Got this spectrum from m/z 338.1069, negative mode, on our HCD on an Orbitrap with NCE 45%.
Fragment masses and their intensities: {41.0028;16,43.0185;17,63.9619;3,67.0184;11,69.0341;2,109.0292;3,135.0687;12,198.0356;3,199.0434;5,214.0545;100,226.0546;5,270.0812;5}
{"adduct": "[M-H]-", "precursor_ion": "C16H20NO5S-", "fragments": "214.0545 C9H12NO3S-, 43.0185 C2H3O-, 41.0028 C2HO-", "formula": "C16H21NO5S", "groups": "alcohol, methoxy, sulfonamide, benzene ring, furan", "smiles": "Cc1cc(OC)c(S(=O)(=O)NCCC(O)c2ccco2)cc1C"}
